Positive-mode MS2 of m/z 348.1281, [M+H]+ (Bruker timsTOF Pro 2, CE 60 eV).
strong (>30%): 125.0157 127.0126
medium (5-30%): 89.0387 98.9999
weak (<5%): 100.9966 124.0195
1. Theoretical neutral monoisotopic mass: 347.1201
2. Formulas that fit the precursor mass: C9H26N5O3PS2 (-1.9 ppm), C18H19ClFN3O (+2.2 ppm), C13H24F3NO2S2 (+2.2 ppm), C16H18FN5OS (-2.3 ppm); 70 CHNOPSFCl formulas within 10 ppm
3. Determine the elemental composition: C18H19ClFN3O
4. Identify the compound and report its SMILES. O=C(c1ccncc1F)N1CCCN(Cc2ccc(Cl)cc2)CC1
